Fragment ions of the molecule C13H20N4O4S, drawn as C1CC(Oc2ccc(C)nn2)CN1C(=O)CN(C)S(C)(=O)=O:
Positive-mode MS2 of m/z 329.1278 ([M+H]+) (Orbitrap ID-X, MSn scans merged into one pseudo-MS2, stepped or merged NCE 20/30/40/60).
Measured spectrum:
m=44.0494;h=84 C2H6N+,
m=70.0650;h=54 C4H8N+,
m=98.0599;h=30 C5H8NO+,
m=111.0551;h=27 C5H7N2O+,
m=122.0268;h=100 C3H8NO2S+,
m=148.0425;h=33,
m=219.0801;h=58 C8H15N2O3S+,
m=329.1276;h=30 C13H21N4O4S+
